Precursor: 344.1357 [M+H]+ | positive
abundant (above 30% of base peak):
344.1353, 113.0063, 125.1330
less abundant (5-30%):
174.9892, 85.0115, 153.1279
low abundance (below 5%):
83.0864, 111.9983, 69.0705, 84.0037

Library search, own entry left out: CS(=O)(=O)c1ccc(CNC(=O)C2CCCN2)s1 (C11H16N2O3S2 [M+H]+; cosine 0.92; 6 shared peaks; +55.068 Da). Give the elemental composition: C16H25NO3S2. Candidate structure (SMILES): CC1CCC(C)(C(=O)NCc2ccc(S(C)(=O)=O)s2)C1(C)C. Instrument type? Bruker timsTOF Pro 2. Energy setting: 20/40/60 eV combined. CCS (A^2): 183.7.
